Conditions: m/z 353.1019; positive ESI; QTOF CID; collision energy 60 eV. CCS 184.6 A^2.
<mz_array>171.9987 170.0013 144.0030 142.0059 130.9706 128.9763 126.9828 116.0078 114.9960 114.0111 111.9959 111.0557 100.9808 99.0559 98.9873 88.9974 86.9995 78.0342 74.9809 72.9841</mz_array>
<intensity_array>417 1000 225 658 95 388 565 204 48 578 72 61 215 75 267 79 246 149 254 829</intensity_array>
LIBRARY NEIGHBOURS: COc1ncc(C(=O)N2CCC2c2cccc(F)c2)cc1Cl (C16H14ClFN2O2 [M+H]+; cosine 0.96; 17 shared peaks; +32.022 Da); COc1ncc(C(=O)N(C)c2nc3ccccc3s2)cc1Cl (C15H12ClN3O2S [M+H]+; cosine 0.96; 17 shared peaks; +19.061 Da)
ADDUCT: [M+H]+
CANDIDATE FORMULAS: C15H17ClN4O4 (+2.2 ppm), C11H22ClFO9 (+2.8 ppm), C8H13F5N6O4 (+7.9 ppm); 116 CHNOPSFCl formulas within 10 ppm
FORMULA: C15H17ClN4O4
FRAGMENTS: 170.0013 C7H5ClNO2+; 142.0059 C6H5ClNO+; 114.0111 C5H5ClN+; 98.9873 C4H2ClN+; 78.0342 C5H4N+
RDBE: 9
SMILES: n1cc(C(=O)NC2COCC2Oc2cnn(C)c2)cc(Cl)c1OC
